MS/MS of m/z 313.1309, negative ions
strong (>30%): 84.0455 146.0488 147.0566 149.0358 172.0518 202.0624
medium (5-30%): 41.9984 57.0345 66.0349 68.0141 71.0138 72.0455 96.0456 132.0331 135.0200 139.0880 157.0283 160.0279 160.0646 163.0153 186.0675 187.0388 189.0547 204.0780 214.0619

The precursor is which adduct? [M-H]-
Candidate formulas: C16H18N4O3 (+0.9 ppm), C9H18N10OS (-1.3 ppm), C13H19FN4O4 (-2.7 ppm), C14H23N2O4P (-4.4 ppm); 19 CHNOPSFCl formulas within 5 ppm
Neutral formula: C16H18N4O3
Composition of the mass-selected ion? C16H17N4O3-
Annotate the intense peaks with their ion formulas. 202.0624 C10H8N3O2-; 186.0675 C10H8N3O-; 172.0518 C9H6N3O-; 149.0358 C7H5N2O2-; 147.0566 C8H7N2O-; 146.0488 C8H6N2O-; 84.0455 C4H6NO-; 41.9984 CNO-
Inferred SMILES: CCc1nocc1CN(C)C(=O)c1ccc2[nH]c(=O)n(C)c2c1
So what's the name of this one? N-[(3-ethyl-1,2-oxazol-4-yl)methyl]-N,3-dimethyl-2-oxo-2,3-dihydro-1H-1,3-benzodiazole-5-carboxamide
Instrument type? Orbitrap ID-X
CE: 60% (normalized)
